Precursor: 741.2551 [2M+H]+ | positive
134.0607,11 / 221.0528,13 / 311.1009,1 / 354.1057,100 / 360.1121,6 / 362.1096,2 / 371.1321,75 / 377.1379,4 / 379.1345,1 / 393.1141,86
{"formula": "C19H16F2N4O2", "groups": "amide, benzene ring, pyrazole, aryl fluoride", "smiles": "Cc1cn(-c2c(F)cccc2F)nc1C(=O)NCc1cccc(C(N)=O)c1", "name": "N-[(3-carbamoylphenyl)methyl]-1-(2,6-difluorophenyl)-4-methyl-1H-pyrazole-3-carboxamide", "instrument": "Bruker timsTOF Pro 2", "collision_energy": "stepped 20/40/60 eV", "ccs": "262.7"}
